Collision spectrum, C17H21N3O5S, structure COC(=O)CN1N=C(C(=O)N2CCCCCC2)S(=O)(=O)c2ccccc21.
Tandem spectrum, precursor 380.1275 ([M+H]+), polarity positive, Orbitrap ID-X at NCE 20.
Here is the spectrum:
{126.091, 0.09} C7H12NO+
{168.011, 0.09} C7H6NO2S+
{200.037, 1.00} C8H10NO3S+
{209.038, 0.09} C9H9N2O2S+
{380.127, 0.63} C17H22N3O5S+
